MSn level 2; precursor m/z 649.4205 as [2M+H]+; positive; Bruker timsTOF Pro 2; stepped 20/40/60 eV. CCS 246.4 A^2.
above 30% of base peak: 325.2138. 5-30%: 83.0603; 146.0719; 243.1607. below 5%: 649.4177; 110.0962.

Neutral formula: C18H24N6. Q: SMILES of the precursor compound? CN(CC1CCCN(C)C1c1cncn1C)c1ccc(C#N)nc1.
